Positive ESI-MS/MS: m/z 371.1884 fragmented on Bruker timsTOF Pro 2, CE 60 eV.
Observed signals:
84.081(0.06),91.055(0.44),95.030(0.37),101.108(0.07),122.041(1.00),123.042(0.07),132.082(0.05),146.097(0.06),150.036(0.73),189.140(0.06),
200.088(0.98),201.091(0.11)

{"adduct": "[M+H]+", "neutral_mass": "370.1805", "precursor_ion": "C20H24FN4O2+", "fragments": "200.088 C13H11FN+, 150.036 C8H5FNO+, 122.041 C7H5FN+", "formula": "C20H23FN4O2", "rdbe": "11", "groups": "amide, tertiary amine, urea, benzene ring, aryl fluoride", "smiles": "NC(=O)N1CCCN(C(C(=O)Nc2ccc(F)cc2)c2ccccc2)CC1"}
